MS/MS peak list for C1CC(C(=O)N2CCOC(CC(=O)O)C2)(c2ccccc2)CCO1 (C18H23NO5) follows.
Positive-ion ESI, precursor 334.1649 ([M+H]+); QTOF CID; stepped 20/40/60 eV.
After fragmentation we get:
91.0547   38 (C7H7+);
103.0544   14 (C8H7+);
105.0702   16 (C8H9+);
115.0551   5 (C9H7+);
116.0620   3 (C9H8+);
117.0703   19 (C9H9+);
131.0858   34 (C10H11+);
133.1022   2 (C10H13+);
143.0862   16 (C11H11+);
146.0817   12 (C6H12NO3+);
161.0966   100 (C11H13O+);
334.1660   17 (C18H24NO5+)
